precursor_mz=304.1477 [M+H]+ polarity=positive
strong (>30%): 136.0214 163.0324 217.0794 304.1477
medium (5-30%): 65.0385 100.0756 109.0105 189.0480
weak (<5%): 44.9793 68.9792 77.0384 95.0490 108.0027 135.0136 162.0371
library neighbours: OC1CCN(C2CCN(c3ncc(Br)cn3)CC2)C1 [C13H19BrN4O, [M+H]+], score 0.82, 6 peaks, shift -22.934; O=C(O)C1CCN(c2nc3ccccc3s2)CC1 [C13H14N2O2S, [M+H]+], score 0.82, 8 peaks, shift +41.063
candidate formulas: C16H21N3OS (-0.4 ppm), C10H20F3N3O4 (-0.6 ppm), C11H24F2NO4P (-2.2 ppm); 14 CHNOPSFCl formulas within 5 ppm
formula: C16H21N3OS
diagnostic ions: 77.0384 = phenyl
smiles: OC1CCN(C2CCN(c3nc4ccccc4s3)CC2)C1
instrument: Orbitrap ID-X, MSn scans merged into one pseudo-MS2
collision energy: stepped or merged NCE 20/40/45/60
